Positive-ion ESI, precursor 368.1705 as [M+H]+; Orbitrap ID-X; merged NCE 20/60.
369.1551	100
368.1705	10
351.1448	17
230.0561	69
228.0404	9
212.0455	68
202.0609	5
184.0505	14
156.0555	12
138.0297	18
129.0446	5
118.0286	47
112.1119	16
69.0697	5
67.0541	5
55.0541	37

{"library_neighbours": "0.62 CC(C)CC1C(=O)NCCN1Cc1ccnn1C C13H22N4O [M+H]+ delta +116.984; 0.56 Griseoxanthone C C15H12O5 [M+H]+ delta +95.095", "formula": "C19H21N5O3", "fragments": "351.1448 C19H19N4O3+, 212.0455 C11H6N3O2+, 55.0541 C4H7+", "smiles": "C1CCCCC(C)N1C(=O)c1cc(-c2ccco2)n2cnc(C(N)=O)c2n1"}
